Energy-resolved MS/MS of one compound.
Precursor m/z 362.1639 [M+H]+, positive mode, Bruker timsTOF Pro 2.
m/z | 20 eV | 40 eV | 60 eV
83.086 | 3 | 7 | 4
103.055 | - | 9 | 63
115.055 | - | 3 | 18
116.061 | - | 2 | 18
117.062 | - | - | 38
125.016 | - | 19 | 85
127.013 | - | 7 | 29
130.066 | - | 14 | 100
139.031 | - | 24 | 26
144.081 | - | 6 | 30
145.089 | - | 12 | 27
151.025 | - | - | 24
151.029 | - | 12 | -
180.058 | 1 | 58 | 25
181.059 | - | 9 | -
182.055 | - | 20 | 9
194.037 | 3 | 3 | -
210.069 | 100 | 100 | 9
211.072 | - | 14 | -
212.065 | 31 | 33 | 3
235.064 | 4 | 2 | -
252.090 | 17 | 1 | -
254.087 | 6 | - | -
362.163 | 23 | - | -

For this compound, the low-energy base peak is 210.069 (C11H13ClNO+) and the high-energy base peak is 130.066 (C9H8N+).
Annotate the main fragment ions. 252.090 C12H15ClN3O+, 210.069 C11H13ClNO+, 180.058 C10H11ClN+, 145.089 C10H11N+, 144.081 C10H10N+, 139.031 C8H8Cl+, 130.066 C9H8N+, 125.016 C7H6Cl+. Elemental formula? C19H24ClN3O2. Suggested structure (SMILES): Clc1ccc(C2CN(Cc3noc(C4CCCCC4)n3)CCO2)cc1.
